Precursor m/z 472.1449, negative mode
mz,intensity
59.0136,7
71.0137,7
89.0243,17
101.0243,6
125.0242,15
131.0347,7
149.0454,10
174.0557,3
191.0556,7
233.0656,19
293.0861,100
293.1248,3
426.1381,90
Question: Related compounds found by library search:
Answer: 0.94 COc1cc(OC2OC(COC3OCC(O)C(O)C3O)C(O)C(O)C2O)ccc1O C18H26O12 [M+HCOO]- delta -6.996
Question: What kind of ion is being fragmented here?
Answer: [M+HCOO]-
Question: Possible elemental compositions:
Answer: C24H21N5OS (0.0 ppm), C14H25ClF2N7O2P (+0.7 ppm), C19H25NO10 (-2.7 ppm), C23H26ClN3OS (-4.2 ppm); 92 CHNOPSFCl formulas within 5 ppm
Question: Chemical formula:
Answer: C19H25NO10
Question: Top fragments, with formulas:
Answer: 426.1381 C19H24NO10-; 293.0861 C11H17O9-; 233.0656 C9H13O7-; 125.0242 C6H5O3-; 89.0243 C3H5O3-
Question: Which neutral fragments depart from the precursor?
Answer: CH2O2 (formic acid from the adduct) to 426.1381
Question: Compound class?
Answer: Carbohydrates and carbohydrate conjugates
Question: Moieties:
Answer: alcohol; glycoside; benzene ring; indole
Question: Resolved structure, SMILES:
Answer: OCC1(O)COC(OCC2OC(Oc3c[nH]c4ccccc34)C(O)C(O)C2O)C1O
Question: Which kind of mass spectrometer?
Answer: Orbitrap ID-X
Question: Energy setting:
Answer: NCE 20%
